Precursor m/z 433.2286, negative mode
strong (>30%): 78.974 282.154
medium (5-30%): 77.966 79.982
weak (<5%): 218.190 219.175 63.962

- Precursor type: [M-H]-
- What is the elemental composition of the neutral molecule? C22H34N4O3S
- Fragment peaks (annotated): 282.154 C15H24NO2S-; 78.974 HNO2S-; 77.966 NO2S-
- Structure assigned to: N-{[5-(oxolan-3-yl)-4H-1,2,4-triazol-3-yl]methyl}-2,4,6-tris(propan-2-yl)benzene-1-sulfonamide
- Any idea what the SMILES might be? CC(C)c1cc(C(C)C)c(S(=O)(=O)NCc2nnc(C3CCOC3)[nH]2)c(C(C)C)c1
- Instrument: Bruker timsTOF Pro 2
- Which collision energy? 60 eV
- CCS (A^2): 215.1
